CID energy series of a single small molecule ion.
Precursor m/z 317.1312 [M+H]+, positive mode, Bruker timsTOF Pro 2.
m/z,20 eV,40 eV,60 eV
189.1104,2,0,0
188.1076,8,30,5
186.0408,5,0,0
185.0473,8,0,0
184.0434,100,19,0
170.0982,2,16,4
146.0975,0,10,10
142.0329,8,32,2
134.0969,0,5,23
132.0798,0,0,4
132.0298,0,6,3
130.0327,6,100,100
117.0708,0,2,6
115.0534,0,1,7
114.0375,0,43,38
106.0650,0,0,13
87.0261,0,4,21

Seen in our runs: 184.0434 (C8H10NO2S+) tops the low-energy scan, 130.0327 (C5H8NOS+) tops the high-energy scan.
formula: C17H20N2O2S
smiles: Cc1sc(=O)n(CCC(=O)Nc2ccc3c(c2)CCC3)c1C
